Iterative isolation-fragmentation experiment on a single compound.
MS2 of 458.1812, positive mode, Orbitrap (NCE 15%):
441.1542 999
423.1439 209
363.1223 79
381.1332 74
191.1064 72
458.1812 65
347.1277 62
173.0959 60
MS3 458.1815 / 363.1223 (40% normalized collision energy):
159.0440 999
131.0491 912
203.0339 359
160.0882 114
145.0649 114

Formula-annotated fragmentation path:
C24H28NO8+, minus C2H9NO3 gives C22H19O5+
- Adduct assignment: [M+NH4]+
- Elemental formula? C24H24O8
- Chemotaxonomic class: Fatty Acyls / Fatty acid esters
- Compound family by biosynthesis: Shikimates and Phenylpropanoids > Lignans
- Connectivity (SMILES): COC(=O)C1(Cc2ccc(O)c(CC3OC3(C)C)c2)OC(=O)C(O)=C1c1ccc(O)cc1
- Common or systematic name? Butyrolactone III
